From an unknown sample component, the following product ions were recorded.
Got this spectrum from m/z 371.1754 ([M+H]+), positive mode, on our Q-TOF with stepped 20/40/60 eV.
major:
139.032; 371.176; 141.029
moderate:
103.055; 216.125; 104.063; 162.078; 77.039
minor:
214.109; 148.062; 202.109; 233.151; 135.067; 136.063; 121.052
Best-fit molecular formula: C19H23ClN6. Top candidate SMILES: Cc1ccc(CNCC2CCCN(c3nccn4cnnc34)C2)c(Cl)c1. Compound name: [(2-chloro-4-methylphenyl)methyl][(1-{[1,2,4]triazolo[4,3-a]pyrazin-8-yl}piperidin-3-yl)methyl]amine.
